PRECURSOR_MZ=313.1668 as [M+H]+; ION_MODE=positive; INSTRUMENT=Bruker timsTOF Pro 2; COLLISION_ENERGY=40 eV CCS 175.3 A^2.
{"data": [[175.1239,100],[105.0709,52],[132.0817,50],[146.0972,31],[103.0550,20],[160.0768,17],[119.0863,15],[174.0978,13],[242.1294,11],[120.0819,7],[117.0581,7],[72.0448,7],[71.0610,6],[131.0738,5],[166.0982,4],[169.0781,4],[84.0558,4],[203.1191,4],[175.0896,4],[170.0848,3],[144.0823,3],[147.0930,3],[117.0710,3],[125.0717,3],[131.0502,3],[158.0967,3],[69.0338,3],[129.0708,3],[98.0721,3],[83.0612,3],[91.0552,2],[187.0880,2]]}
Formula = C17H20N4O2
Smiles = Cc1ccccc1C1C(=O)NCCN1Cc1noc(C2CC2)n1
